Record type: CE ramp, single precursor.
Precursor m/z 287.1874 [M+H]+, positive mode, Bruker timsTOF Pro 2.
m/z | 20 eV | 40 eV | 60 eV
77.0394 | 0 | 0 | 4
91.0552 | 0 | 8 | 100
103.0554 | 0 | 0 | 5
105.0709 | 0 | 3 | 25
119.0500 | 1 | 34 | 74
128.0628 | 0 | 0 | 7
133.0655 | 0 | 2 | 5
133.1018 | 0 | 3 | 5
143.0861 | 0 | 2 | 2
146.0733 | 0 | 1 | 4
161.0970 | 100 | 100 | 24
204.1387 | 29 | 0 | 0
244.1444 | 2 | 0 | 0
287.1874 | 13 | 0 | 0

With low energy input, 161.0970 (C11H13O+) is the prominent product ion; with high energy input, 91.0552 (C7H7+) is.
- Assign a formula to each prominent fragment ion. 204.1387 C13H18NO+, 161.0970 C11H13O+, 119.0500 C8H7O+, 105.0709 C8H9+, 91.0552 C7H7+
- Identify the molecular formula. C16H22N4O
- Which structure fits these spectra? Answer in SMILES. CN(Cc1cccc2c1OC(C)(C)C2)Cc1nncn1C
- Known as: [(2,2-dimethyl-2,3-dihydro-1-benzofuran-7-yl)methyl](methyl)[(4-methyl-4H-1,2,4-triazol-3-yl)methyl]amine
